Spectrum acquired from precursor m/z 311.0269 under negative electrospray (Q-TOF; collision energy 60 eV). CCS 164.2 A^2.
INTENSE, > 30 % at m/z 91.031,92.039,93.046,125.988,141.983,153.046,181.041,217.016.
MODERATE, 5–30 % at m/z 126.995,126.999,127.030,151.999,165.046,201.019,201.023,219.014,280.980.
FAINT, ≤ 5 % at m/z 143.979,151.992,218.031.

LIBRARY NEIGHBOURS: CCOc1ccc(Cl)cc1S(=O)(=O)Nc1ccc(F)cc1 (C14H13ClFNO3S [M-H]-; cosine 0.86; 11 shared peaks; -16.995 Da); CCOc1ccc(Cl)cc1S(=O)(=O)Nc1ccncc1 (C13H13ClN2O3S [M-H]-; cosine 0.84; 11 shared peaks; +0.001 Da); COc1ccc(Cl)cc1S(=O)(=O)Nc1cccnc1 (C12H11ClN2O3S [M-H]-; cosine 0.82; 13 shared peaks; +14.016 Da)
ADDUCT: [M-H]-
FORMULA: C13H13ClN2O3S
PRECURSOR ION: C13H12ClN2O3S-
RDBE: 8
SMILES: CCOc1ccc(Cl)cc1S(=O)(=O)Nc1cccnc1
